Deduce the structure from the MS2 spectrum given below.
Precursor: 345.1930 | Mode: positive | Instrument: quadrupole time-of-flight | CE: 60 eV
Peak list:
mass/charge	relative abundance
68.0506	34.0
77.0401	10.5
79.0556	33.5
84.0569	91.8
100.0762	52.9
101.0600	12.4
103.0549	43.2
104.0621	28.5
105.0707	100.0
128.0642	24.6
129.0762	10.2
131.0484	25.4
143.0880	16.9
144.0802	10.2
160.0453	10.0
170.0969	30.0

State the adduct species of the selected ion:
[M+H]+
Give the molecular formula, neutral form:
C18H24N4O3
Please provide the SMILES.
COCc1cccc(CC(=O)N2CC(OC)CC2c2nncn2C)c1
